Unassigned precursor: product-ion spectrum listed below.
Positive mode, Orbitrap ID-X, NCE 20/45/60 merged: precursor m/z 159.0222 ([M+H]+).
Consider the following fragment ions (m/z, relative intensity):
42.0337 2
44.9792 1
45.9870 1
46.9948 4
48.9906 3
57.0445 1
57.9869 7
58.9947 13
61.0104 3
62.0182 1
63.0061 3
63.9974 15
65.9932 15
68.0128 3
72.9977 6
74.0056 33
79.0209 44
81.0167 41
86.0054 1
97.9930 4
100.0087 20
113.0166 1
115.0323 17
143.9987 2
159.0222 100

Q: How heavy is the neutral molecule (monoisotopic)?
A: 158.0150
Q: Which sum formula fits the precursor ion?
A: C5H7N2O2S+
Q: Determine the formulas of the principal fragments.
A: 115.0323 C4H7N2S+; 100.0087 C3H4N2S+; 97.9930 C3H2N2S+
Q: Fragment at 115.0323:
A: C4H7N2S+
Q: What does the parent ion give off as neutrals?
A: CO2 (carbon dioxide) to 115.0323
Q: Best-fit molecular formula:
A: C5H6N2O2S
Q: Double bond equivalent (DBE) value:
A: 4
Q: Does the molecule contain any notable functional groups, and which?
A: carboxylic acid; aniline nitrogen; thiazole
Q: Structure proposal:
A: CNc1ncc(C(=O)O)s1
